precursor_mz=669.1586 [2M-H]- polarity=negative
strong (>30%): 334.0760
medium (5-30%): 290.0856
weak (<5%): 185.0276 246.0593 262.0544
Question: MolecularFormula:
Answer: C16H17NO5S
Question: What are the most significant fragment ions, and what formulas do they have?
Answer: 334.0760 C16H16NO5S-, 290.0856 C15H16NO3S-, 246.0593 C13H12NO2S-
Question: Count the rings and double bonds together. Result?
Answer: 9
Question: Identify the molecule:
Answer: 2-ethoxy-5-[(4-methylphenyl)sulfamoyl]benzoic acid
Question: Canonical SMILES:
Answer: CCOc1ccc(S(=O)(=O)Nc2ccc(C)cc2)cc1C(=O)O
Question: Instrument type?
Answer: Bruker timsTOF Pro 2
Question: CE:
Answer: 20 eV
Question: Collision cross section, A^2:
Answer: 242.3
